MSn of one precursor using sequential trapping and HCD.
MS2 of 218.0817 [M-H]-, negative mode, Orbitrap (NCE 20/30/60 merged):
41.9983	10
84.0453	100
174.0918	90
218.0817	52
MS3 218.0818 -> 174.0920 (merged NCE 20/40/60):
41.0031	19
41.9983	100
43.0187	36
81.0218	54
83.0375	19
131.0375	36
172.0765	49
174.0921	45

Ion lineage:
C12H12NO3- -(CO2)-> C11H12NO-
Formula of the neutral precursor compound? C12H13NO3. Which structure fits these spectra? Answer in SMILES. O=C(O)c1cccc(CN2CCCC2=O)c1.
